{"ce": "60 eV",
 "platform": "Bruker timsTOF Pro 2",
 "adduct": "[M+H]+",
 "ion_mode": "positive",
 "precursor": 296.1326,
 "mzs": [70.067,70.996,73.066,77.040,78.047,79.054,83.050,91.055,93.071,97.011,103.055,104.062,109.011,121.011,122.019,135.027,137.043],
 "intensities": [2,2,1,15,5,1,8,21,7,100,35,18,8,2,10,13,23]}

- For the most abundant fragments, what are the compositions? 137.043 C8H9S+, 135.027 C8H7S+, 97.011 C5H5S+, 91.055 C7H7+, 77.040 C6H5+
- Neutral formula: C15H21NO3S
- Which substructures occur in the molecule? carboxylic acid, amide, pyrrolidine, thiophene
- Give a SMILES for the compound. O=C(O)CC(C)(C)CC(=O)N1CCCC1c1ccsc1
